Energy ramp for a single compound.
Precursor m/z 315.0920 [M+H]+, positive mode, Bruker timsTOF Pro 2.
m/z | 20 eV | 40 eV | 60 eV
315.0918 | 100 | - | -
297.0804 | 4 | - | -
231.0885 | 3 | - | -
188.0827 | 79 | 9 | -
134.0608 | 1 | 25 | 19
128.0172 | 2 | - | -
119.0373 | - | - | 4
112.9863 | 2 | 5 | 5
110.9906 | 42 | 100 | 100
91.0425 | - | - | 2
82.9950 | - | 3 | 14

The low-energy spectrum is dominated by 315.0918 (C15H15N4O2S+), the high-energy spectrum by 110.9906 (C5H3OS+).
Q: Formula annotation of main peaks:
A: 188.0827 C10H10N3O+; 110.9906 C5H3OS+; 82.9950 C4H3S+
Q: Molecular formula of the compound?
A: C15H14N4O2S
Q: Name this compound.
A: N-{[5-(4-methoxyphenyl)-1H-1,2,4-triazol-3-yl]methyl}thiophene-2-carboxamide
Q: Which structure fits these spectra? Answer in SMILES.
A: COc1ccc(-c2nc(CNC(=O)c3cccs3)n[nH]2)cc1
